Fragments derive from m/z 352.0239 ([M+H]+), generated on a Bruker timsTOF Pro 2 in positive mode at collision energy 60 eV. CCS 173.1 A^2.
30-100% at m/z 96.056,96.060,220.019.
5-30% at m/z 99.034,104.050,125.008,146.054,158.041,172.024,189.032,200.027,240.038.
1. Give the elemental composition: C11H11F2N3O4S2
2. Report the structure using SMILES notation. Cc1sc(C(=O)O)cc1S(=O)(=O)Nc1ccn(CC(F)F)n1
